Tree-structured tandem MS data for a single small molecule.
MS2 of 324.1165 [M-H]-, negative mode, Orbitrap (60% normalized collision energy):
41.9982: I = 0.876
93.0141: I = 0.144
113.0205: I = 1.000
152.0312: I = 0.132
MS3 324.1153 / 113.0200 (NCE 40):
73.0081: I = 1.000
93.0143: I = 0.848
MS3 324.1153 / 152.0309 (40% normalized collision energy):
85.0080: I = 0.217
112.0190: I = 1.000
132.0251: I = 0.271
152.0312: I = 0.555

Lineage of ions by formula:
C15H16F2N3O3-, minus C9H13N3O3 gives C6H3F2-
C15H16F2N3O3-, minus C7H12N2O3 gives C8H4F2N-
Best-fit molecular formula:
C15H17F2N3O3
Report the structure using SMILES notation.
O=C(CNC(=O)c1ccc(F)c(F)c1)NC1CCCCNC1=O
